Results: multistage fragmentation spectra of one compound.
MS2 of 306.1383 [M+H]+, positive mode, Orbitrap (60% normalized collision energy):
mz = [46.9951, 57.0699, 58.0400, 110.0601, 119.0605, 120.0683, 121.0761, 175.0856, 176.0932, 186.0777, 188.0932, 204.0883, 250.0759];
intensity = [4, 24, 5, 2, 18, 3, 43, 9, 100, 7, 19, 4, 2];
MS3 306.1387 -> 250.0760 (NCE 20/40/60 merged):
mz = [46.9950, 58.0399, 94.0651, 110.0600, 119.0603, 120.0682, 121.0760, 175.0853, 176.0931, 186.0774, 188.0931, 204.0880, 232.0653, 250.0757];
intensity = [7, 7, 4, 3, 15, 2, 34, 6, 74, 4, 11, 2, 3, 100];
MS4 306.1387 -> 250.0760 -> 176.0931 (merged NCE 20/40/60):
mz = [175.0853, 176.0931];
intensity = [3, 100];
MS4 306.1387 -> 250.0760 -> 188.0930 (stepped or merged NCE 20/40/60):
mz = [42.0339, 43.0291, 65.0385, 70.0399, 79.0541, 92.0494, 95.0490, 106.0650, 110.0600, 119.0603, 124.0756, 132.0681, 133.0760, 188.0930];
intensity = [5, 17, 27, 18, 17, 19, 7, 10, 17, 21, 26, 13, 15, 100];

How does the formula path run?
C14H20N5OS+ -(C4H8)-> C10H12N5OS+ -(C2H2OS)-> C8H10N5+
C14H20N5OS+ -(C4H8)-> C10H12N5OS+ -(CH2OS)-> C9H10N5+
formula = C14H19N5OS
smiles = n1c(C)cccc1-c1nc(NC(=O)CSC(C)(C)C)n[nH]1
